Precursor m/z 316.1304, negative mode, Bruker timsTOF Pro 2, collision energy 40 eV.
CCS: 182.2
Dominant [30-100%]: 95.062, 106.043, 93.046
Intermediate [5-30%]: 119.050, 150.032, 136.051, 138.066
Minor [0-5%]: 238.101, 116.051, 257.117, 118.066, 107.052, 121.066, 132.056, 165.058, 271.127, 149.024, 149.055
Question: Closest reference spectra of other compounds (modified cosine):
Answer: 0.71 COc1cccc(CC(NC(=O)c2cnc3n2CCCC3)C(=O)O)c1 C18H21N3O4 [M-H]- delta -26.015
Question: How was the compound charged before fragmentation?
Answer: [M-H]-
Question: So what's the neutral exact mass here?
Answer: 317.1376
Question: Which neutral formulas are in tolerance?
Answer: C16H19N3O4 (+0.4 ppm), C17H20FN3S (+4.7 ppm), C16H22ClF2NO (+5.9 ppm); 41 CHNOPSFCl formulas within 10 ppm
Question: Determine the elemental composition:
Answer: C16H19N3O4
Question: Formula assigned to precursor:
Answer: C16H18N3O4-
Question: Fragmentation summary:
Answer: 238.101 C14H12N3O-; 138.066 C6H8N3O-; 136.051 C6H6N3O-; 119.050 C8H7O-; 116.051 C8H6N-; 106.043 C5H4N3-; 95.062 C5H7N2-; 93.046 C5H5N2-
Question: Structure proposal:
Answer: COc1cc(C(=O)O)ccc1CCNC(=O)c1cc(C)n(C)n1
